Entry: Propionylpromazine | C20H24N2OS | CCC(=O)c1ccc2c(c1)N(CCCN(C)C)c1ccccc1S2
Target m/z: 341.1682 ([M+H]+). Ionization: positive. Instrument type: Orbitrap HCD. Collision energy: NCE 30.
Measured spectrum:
strong (>30%): 58.065 [C3H8N+] 86.096 [C5H12N+]
weak (<5%): 268.080 [C16H14NOS+] 341.169 [C20H25N2OS+]
